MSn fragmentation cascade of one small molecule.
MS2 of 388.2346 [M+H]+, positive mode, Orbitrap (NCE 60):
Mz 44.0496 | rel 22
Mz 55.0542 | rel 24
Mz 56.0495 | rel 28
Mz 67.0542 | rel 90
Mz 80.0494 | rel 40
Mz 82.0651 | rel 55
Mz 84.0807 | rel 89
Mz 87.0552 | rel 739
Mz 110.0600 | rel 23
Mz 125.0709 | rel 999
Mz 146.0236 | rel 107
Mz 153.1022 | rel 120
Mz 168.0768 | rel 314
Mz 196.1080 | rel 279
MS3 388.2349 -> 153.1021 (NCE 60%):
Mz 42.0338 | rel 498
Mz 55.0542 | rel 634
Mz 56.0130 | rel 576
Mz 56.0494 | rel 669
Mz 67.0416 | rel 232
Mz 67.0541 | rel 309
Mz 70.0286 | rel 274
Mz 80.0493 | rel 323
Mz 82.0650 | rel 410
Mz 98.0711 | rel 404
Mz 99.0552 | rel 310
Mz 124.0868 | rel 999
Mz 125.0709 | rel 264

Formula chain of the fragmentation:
C20H30N5O3+ -(C12H17N3O2)-> C8H13N2O+
Deduce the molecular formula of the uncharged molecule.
C20H29N5O3
Translate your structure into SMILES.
CC(C)(C)NC(=O)c1cccc(NC(=O)N2CCC(N3CCNC3=O)CC2)c1
